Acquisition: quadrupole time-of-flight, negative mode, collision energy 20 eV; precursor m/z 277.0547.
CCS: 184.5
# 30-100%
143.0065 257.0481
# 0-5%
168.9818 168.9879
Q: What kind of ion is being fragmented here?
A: [M-H]-
Q: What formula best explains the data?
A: C14H12ClFN2O
Q: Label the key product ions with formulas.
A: 257.0481 C14H10ClN2O-; 143.0065 C7H5ClF-
Q: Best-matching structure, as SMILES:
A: Fc1c(Cl)cccc1CC(=O)Nc1cccnc1C
Q: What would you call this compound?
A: 2-(3-chloro-2-fluorophenyl)-N-(2-methylpyridin-3-yl)acetamide
